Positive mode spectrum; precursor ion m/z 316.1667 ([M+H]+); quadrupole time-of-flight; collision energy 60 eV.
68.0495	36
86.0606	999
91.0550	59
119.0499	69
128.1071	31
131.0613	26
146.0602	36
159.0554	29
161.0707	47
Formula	C17H21N3O3
Fragments	161.0707 C9H9N2O+, 128.1071 C7H14NO+, 119.0499 C8H7O+, 91.0550 C7H7+, 86.0606 C4H8NO+, 68.0495 C4H6N+
Groups	tertiary amine; benzene ring; morpholine
Name	2-[3-(2,3-dihydro-1-benzofuran-5-yl)-1,2,4-oxadiazol-5-yl]-4-(propan-2-yl)morpholine
Smiles	CC(C)N1CCOC(c2nc(-c3ccc4c(c3)CCO4)no2)C1
